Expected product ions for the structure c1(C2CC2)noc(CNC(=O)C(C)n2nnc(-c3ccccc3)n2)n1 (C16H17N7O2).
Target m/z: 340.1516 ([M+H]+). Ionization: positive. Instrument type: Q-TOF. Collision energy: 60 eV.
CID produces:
strong (>30%): 104.0499
medium (5-30%): 68.0506 [C4H6N+] 77.0391 [C6H5+] 119.0601
weak (<5%): 90.0463
